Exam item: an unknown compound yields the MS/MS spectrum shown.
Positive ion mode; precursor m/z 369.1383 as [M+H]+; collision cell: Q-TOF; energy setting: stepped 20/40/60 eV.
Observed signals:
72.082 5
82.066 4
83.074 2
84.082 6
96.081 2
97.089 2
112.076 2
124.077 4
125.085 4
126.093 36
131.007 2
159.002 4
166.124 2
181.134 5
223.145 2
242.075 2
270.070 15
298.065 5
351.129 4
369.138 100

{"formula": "C18H22ClFN2O3", "smiles": "O=C(COc1c(F)cccc1Cl)N1CCC(C(=O)N2CCCC2)CC1", "name": "2-(2-chloro-6-fluorophenoxy)-1-[4-(pyrrolidine-1-carbonyl)piperidin-1-yl]ethan-1-one"}
